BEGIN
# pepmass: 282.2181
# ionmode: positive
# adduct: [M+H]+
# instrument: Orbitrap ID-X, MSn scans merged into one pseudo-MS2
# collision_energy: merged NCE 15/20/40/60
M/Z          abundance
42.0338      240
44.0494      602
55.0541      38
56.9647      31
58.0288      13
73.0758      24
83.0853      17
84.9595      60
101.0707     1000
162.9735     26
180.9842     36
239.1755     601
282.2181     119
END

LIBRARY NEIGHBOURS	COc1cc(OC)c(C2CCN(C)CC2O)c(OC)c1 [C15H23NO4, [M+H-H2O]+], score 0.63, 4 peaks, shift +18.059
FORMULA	C15H27N3O2
FRAGMENTS	239.1755 C13H23N2O2+; 101.0707 C4H9N2O+; 44.0494 C2H6N+
GROUPS	lactam, urea
SMILES	CCCC1CCCCC1CNC(=O)N1CC(=O)N(C)C1
